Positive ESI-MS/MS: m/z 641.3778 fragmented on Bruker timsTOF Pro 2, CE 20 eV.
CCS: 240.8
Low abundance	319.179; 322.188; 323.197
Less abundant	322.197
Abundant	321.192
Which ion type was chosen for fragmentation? [2M+H]+. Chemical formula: C16H24N4O3. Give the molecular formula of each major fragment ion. 321.192 C16H25N4O3+.
